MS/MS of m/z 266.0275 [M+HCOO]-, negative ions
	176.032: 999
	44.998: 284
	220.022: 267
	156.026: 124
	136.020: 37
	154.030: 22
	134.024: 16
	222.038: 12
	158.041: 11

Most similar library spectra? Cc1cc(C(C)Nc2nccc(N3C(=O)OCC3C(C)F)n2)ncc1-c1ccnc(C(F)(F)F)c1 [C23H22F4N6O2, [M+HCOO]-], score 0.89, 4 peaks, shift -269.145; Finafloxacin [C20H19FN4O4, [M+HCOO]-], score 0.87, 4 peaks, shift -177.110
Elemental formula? C8H6F3NO3
Product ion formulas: 220.022 C8H5F3NO3-; 176.032 C7H5F3NO-; 44.998 CHO2-
SMILES: O=C(O)c1cccn(CC(F)(F)F)c1=O
Which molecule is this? 2-Oxo-1-(2,2,2-trifluoroethyl)-1,2-dihydropyridine-3-carboxylic acid
Instrument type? Orbitrap ID-X
Which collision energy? 20% (normalized)
